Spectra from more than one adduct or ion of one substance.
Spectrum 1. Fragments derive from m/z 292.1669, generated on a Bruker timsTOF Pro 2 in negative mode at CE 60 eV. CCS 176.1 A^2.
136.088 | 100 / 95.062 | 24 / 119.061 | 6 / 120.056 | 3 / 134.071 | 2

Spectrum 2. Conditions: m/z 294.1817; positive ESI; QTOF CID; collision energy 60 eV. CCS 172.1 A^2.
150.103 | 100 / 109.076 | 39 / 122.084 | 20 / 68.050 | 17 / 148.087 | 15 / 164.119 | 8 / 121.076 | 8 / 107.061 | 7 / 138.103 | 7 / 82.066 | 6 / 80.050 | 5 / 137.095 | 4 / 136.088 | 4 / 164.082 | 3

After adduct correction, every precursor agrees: 293.1742 from 292.1669 as [M-H]-, 293.1744 from 294.1817 as [M+H]+.
{"formula": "C15H23N3O3", "fragments": "from the [M-H]- precursor, 136.088 C7H10N3-; 120.056 C6H6N3-; 119.061 C7H7N2-", "smiles": "Cc1nc(C)c(C)c(NCC(C(=O)O)C2CCOCC2)n1"}
